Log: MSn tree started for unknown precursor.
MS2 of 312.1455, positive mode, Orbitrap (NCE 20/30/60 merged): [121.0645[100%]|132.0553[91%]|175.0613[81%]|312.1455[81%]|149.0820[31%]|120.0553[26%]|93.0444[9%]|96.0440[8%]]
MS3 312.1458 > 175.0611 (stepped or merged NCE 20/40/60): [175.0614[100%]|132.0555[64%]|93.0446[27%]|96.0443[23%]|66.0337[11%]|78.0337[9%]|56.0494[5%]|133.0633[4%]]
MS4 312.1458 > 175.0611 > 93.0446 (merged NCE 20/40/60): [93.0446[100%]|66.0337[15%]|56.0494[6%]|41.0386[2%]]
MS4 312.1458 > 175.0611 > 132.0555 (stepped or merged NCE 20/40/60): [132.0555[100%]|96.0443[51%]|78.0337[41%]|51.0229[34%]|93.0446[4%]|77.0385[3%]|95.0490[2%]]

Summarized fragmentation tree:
C16H18N5O2+ -(C8H11NO)-> C8H7N4O+ -(CHNO)-> C7H6N3+
adduct	[M+H]+
formula	C16H17N5O2
name	1-(4-methoxybenzyl)-3-([1,2,4]triazolo[4,3-a]pyridin-3-ylmethyl)urea
smiles	COc1ccc(CNC(=O)NCc2nnc3ccccn23)cc1
